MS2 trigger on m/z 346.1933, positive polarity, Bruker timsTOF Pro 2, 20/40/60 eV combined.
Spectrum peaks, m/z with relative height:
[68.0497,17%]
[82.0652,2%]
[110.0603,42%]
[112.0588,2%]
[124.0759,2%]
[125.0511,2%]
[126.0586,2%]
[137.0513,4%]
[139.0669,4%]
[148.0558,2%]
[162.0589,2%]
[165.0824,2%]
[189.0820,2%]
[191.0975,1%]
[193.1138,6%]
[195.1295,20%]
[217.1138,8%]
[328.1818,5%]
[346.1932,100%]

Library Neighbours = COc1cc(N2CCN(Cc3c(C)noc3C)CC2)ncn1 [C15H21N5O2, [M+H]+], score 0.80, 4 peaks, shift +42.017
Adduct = [M+H]+
Neutral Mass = 345.1853
Formula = C19H24FN3O2
Rdbe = 9
Groups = amide; aniline nitrogen; benzene ring; piperidine; aryl fluoride
Smiles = C(Cc1c(C)noc1C)C(=O)Nc1cc(F)ccc1N1CCCCC1
